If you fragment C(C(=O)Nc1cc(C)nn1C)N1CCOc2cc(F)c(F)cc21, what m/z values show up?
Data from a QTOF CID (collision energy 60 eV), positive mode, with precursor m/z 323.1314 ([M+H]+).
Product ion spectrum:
95.030 2
95.061 2
101.020 33
109.045 5
110.072 3
112.088 10
113.021 4
115.036 3
124.088 3
127.036 9
128.032 6
129.016 54
129.052 2
136.057 2
143.031 7
156.026 100
157.047 2
166.047 4
169.034 7
184.058 60
